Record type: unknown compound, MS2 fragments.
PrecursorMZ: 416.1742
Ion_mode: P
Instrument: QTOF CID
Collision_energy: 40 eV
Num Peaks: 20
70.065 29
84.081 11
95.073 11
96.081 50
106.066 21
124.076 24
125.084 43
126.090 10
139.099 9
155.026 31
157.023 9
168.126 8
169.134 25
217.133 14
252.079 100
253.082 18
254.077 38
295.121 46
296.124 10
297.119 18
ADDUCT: [M+H]+
FORMULA: C22H26ClN3O3
SMILES: CC(Oc1ccccc1Cl)C(=O)NC1CCN(CC(=O)Nc2ccccc2)CC1
